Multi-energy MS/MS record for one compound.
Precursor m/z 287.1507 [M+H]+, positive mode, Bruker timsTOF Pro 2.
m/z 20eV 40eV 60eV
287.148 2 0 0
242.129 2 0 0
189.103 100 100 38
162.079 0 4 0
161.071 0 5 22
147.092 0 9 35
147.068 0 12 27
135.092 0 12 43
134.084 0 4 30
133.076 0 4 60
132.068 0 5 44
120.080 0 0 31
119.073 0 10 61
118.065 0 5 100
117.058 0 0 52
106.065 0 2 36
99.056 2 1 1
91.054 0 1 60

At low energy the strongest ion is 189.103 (C11H13N2O+), but at high energy 118.065 (C8H8N+) outgrows it.
Determine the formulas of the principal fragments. 189.103 C11H13N2O+, 161.071 C9H9N2O+, 147.092 C9H11N2+, 135.092 C8H11N2+, 134.084 C8H10N2+, 133.076 C8H9N2+, 132.068 C8H8N2+, 120.080 C8H10N+. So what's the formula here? C15H18N4O2. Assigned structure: CCc1noc(C(C)Nc2ccc3c(c2)NC(=O)CC3)n1. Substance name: 7-{[1-(3-ethyl-1,2,4-oxadiazol-5-yl)ethyl]amino}-1,2,3,4-tetrahydroquinolin-2-one.
